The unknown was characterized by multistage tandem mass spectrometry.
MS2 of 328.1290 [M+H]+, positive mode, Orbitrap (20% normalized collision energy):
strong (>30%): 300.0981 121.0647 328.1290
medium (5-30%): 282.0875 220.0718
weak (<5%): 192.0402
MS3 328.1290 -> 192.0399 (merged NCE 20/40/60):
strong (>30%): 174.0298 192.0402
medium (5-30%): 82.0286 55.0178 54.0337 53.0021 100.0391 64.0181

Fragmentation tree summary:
C17H18N3O4+ -(C9H12O)-> C8H6N3O3+
1. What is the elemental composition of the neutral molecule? C17H17N3O4
2. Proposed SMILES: CCOC(=O)c1c[nH]c2c(cnn2Cc2ccc(OC)cc2)c1=O
